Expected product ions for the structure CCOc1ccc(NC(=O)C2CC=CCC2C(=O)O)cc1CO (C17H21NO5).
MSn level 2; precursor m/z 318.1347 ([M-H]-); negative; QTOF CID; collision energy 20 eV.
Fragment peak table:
Abundant [over 30%]:
318.1349, 245.1058, 151.0400, 300.1235
Less abundant [5 to 30%]:
274.1445, 137.0482, 164.0351, 272.0920
Low abundance [up to 5%]:
272.1297, 107.0494, 166.0881, 242.0819, 133.0291, 226.0880, 270.1131
